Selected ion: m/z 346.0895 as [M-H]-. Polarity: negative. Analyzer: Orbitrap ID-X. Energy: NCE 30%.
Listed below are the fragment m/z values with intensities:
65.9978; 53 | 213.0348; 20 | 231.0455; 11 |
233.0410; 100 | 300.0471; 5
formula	C18H15F2NO4
neutral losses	C2H6O (ethanol) to 300.0471
smiles	CCOC(=O)C1=C(N)Oc2cc(O)ccc2C1c1ccc(F)cc1F
name	ethyl 2-amino-4-(2,4-difluorophenyl)-7-hydroxy-4H-chromene-3-carboxylate
